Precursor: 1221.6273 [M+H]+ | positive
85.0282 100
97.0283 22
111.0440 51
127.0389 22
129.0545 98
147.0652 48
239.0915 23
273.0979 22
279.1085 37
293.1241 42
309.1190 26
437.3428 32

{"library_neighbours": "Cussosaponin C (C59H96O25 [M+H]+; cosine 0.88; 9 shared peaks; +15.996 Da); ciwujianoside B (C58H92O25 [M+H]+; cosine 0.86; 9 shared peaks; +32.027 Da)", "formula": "C59H96O26", "fragments": "129.0545 C6H9O3+; 111.0440 C6H7O2+; 85.0282 C4H5O2+", "np_class": "Terpenoids > Triterpenoids", "groups": "ester, alcohol, glycoside, steroid-type tetracycle", "name": "Anemoside B4", "smiles": "C=C(C)C1CCC2(C(=O)OC3OC(COC4OC(CO)C(OC5OC(C)C(O)C(O)C5O)C(O)C4O)C(O)C(O)C3O)CCC3(C)C(CCC4C5(C)CCC(OC6OCC(O)C(O)C6OC6OC(C)C(O)C(O)C6O)C(C)(CO)C5CCC43C)C12", "instrument": "Orbitrap ID-X", "collision_energy": "NCE 20"}
